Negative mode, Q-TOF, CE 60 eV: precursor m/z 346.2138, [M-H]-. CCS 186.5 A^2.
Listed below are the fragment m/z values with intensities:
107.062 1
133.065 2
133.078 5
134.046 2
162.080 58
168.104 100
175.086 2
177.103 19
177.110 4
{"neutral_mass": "347.2209", "precursor_ion": "C19H28N3O3-", "formula": "C19H29N3O3", "rdbe": "7", "name": "1-[2-methyl-3-(1,3,5-trimethyl-1H-pyrazol-4-yl)propanoyl]-octahydro-1H-indole-2-carboxylic acid", "smiles": "Cc1nn(C)c(C)c1CC(C)C(=O)N1C(C(=O)O)CC2CCCCC21"}
